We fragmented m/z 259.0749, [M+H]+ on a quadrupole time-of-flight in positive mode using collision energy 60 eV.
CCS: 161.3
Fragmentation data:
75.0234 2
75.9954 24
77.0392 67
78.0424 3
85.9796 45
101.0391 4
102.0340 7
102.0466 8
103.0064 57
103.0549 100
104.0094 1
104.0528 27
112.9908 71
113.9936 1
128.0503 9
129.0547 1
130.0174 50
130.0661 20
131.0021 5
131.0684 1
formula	C13H11ClN4
smiles	CC(Nc1ncc(Cl)cn1)c1ccc(C#N)cc1
